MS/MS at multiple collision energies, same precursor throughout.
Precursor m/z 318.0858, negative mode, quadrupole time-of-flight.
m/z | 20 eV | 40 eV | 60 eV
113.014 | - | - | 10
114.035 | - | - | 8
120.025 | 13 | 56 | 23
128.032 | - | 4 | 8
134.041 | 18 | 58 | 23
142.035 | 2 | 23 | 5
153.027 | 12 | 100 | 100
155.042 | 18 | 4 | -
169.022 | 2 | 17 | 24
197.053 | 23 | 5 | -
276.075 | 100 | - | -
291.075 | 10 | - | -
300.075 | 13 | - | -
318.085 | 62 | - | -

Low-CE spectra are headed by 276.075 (C14H9F3N3-); high-CE spectra are headed by 153.027 (C7H3F2N2-).
ADDUCT: [M-H]-
FRAGMENTS: 300.075 C16H9F3N3-, 291.075 C15H10F3N2O-, 276.075 C14H9F3N3-, 197.053 C9H7F2N2O-, 169.022 C7H3F2N2O-, 155.042 C7H5F2N2-, 153.027 C7H3F2N2-, 142.035 C6H4F2N2-
FORMULA: C16H12F3N3O
SMILES: c1cc(F)cc(CNc2cc(F)c(F)cc2NC(C)=O)c1C#N
